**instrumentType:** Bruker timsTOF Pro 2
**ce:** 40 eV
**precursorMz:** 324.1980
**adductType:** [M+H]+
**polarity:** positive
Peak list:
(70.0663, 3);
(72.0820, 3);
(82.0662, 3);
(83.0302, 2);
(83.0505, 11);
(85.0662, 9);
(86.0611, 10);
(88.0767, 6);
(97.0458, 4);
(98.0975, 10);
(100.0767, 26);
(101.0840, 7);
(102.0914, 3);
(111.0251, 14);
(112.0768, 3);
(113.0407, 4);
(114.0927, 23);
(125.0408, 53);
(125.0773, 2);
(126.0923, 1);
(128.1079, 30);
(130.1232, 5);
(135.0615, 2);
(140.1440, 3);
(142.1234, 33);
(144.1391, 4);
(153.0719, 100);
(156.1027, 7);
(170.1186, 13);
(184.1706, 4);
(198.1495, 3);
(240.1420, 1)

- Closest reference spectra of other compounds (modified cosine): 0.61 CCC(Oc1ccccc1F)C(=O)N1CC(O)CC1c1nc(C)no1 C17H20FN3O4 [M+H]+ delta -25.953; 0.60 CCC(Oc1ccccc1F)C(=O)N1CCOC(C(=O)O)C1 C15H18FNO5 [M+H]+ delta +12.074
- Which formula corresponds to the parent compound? C18H26FNO3
- Assign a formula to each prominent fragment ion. 153.0719 C9H10FO+, 142.1234 C8H16NO+, 128.1079 C7H14NO+, 125.0408 C7H6FO+, 100.0767 C5H10NO+
- Please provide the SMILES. CCC(Oc1ccccc1F)C(=O)N(C(C)C)C1CCOCC1
